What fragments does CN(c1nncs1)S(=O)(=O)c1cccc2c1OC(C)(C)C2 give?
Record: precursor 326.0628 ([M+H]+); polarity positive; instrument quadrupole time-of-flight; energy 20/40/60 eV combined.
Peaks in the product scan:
211.0428;100.0[C10H11O3S+] 326.0633;88.1[C13H16N3O3S2+]
91.0545;36.7[C7H7+] 119.0859;31.0[C9H11+]
116.0282;19.0[C3H6N3S+] 147.0810;18.3[C10H11O+]
131.0498;11.9[C9H7O+] 146.0731;11.2
193.0323;10.8[C10H9O2S+] 117.0703;10.8[C9H9+]
132.0574;10.5
Ion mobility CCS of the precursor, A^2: 163.1
